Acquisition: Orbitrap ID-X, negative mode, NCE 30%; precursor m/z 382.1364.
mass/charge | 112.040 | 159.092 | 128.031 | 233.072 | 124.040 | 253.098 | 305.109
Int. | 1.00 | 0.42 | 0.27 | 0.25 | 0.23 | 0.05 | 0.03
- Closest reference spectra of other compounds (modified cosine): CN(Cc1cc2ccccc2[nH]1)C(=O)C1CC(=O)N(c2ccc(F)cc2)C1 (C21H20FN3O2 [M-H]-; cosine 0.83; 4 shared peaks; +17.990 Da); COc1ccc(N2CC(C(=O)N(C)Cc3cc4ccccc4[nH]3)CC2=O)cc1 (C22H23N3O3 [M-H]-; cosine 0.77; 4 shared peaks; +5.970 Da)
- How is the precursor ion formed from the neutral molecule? [M-H]-
- Possible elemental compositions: C24H18FN3O (+0.7 ppm), C21H19F2N3O2 (-2.2 ppm), C17H31Cl2NO2S (-4.1 ppm); 51 CHNOPSFCl formulas within 5 ppm
- Suggest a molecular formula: C21H19F2N3O2
- Give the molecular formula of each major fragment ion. 253.098 C15H13N2O2-; 159.092 C10H11N2-; 128.031 C6H4F2N-; 124.040 C6H6NO2-; 112.040 C5H6NO2-
- What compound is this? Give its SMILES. CN(Cc1cc2ccccc2[nH]1)C(=O)C1CC(=O)N(c2c(F)cccc2F)C1
